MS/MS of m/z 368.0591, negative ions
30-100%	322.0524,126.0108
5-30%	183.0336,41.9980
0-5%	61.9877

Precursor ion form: [M+HCOO]-
Candidate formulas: C7H13ClF3N5O4 (+0.3 ppm), C13H14ClN5OS (+0.4 ppm), C11H16ClFN3O3P (+2.2 ppm), C11H10FN7O2S (+2.6 ppm), C11H13N7OS2 (-4.3 ppm); 37 CHNOPSFCl formulas within 5 ppm
Empirical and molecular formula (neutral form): C13H14ClN5OS
Major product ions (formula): 322.0524 C13H13ClN5OS-, 183.0336 C8H8ClN2O-, 41.9980 CNO-
Q: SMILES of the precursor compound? C(=O)(Nc1cccc(Cl)c1)NC1CN(c2nnc(C)s2)C1
Which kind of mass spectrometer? Orbitrap ID-X
CE: NCE 20
